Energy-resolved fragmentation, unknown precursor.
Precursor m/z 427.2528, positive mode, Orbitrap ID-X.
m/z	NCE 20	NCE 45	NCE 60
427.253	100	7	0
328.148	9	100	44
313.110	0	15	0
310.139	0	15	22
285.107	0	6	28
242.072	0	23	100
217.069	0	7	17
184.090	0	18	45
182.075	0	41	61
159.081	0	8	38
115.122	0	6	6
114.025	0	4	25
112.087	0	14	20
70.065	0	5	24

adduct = [M+H]+
fragments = 328.148 C18H22N3OS+, 310.139 C18H20N3S+, 285.107 C16H17N2OS+, 184.090 C8H14N3S+, 182.075 C8H12N3S+, 159.081 C11H11O+, 114.025 C4H6N2S+, 70.065 C4H8N+
formula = C24H34N4OS
smiles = CC1CCN(Cc2csc(N3CCN(C(=O)CCCc4ccccc4)CC3)n2)CC1
name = 1-(4-{4-[(4-METHYLPIPERIDIN-1-YL)METHYL]-1,3-THIAZOL-2-YL}PIPERAZIN-1-YL)-4-PHENYLBUTAN-1-ONE
